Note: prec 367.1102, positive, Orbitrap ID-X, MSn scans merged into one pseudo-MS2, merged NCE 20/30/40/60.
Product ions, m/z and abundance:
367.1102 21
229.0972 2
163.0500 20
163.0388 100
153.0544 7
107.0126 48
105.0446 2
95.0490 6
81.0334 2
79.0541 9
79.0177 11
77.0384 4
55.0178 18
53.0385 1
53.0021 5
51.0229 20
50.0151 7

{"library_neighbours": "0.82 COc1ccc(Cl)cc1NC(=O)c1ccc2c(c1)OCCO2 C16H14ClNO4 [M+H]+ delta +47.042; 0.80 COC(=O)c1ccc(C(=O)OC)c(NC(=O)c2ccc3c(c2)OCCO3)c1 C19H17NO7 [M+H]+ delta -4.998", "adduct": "[M+H]+", "candidate_formulas": "C20H18N2O3S (-2.4 ppm), C14H17F3N2O6 (-2.6 ppm), C14H23ClF4O2S (-3.9 ppm), C15H21F3N2OS2 (-5.0 ppm); 68 CHNOPSFCl formulas within 5 ppm", "formula": "C20H18N2O3S", "fragments": "163.0388 C9H7O3+, 107.0126 C6H3O2+, 95.0490 C6H7O+, 79.0541 C6H7+, 79.0177 C5H3O+", "diagnostic_ions": "77.0384 = phenyl", "smiles": "Cc1ccc(-c2csc(NC(=O)c3ccc4c(c3)OCCO4)n2)c(C)c1"}
